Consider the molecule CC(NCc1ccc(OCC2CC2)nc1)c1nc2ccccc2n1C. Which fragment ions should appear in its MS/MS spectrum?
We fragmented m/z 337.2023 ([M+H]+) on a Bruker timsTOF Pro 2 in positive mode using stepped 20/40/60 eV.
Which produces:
80.0505 <7> [C5H6N+]; 92.0504 <12> [C6H6N+]; 108.0452 <51> [C6H6NO+]
119.0614 <3> [C7H7N2+]; 131.0614 <4> [C8H7N2+]; 133.0770 <100> [C8H9N2+]
151.0874 <10> [C8H11N2O+]; 159.0926 <97> [C10H11N2+]; 162.0923 <67> [C10H12NO+]
205.1346 <8> [C12H17N2O+]; 283.1560 <5> [C16H19N4O+]; 337.2028 <24> [C20H25N4O+]
